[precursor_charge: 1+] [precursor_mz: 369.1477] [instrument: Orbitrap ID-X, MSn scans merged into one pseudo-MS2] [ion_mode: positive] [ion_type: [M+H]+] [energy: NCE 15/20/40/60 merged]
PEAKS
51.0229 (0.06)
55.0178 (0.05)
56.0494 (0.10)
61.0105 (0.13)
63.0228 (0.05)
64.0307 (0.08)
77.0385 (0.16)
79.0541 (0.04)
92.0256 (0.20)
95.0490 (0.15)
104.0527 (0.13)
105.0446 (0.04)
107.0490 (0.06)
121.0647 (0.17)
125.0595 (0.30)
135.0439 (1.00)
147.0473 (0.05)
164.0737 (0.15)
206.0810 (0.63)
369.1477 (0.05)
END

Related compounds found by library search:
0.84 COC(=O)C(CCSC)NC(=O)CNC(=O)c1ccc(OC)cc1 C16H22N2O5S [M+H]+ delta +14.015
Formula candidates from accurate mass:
C17H24N2O5S (-0.5 ppm), C9H23ClF2N6O5 (+4.8 ppm), C14H22F6O4 (-4.9 ppm); 53 CHNOPSFCl formulas within 5 ppm
Identify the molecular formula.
C17H24N2O5S
Fragment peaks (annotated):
206.0810 C11H12NO3+; 164.0737 C6H14NO2S+; 135.0439 C8H7O2+; 92.0256 C6H4O+; 77.0385 C6H5+
Notable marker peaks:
135.0439 = methylenedioxybenzyl or methoxybenzoyl; 77.0385 = phenyl
Structure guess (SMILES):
COC(=O)C(CCSC)NC(=O)CCNC(=O)c1cccc(OC)c1
